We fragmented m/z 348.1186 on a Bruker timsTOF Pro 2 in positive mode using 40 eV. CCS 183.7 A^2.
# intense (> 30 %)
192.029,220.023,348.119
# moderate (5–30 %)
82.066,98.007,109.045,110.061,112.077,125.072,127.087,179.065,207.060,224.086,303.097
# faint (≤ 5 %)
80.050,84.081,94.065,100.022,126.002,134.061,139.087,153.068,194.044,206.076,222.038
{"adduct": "[M+H]+", "formula": "C17H18FN3O2S", "smiles": "NC(=O)C1CCN(C(=O)c2cnc(Cc3ccc(F)cc3)s2)CC1"}
